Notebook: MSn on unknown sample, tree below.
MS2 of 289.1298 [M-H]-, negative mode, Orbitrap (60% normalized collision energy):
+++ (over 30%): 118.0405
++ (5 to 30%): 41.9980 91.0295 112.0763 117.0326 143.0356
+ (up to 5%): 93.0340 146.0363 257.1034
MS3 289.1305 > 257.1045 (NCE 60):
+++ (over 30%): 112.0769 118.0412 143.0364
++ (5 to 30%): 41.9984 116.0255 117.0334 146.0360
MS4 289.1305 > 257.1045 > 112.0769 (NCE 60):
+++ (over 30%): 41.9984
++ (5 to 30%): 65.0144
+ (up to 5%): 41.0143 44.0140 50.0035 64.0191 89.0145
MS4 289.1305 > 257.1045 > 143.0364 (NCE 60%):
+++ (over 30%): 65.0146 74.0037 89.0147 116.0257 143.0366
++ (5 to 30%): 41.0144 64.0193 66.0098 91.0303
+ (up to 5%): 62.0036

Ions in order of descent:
C14H17N4O3- -(CH4O)-> C13H13N4O2- -(C7H3N3O)-> C6H10NO-
C14H17N4O3- -(CH4O)-> C13H13N4O2- -(C6H10O2)-> C7H3N4-
Give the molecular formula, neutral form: C14H18N4O3. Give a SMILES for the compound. COC(=O)C(C)(C)CCNC(=O)c1ccnc2nc[nH]c12.
